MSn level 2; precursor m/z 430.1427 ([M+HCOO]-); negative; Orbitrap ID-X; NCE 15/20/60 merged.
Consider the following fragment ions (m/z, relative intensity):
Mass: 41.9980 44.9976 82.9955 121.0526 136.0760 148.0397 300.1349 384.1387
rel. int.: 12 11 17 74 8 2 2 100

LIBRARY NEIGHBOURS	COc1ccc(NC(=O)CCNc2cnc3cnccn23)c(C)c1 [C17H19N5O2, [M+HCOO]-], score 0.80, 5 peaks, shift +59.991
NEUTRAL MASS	385.1460
CANDIDATE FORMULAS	C23H19F4N (-2.2 ppm), C17H24ClF4NO2 (+3.4 ppm), C20H23N3O3S (-3.9 ppm); 53 CHNOPSFCl formulas within 5 ppm
FORMULA	C20H23N3O3S
SMILES	COc1ccc(C)cc1NC(=O)N1CC2CC(NC(=O)c3cccs3)C1C2
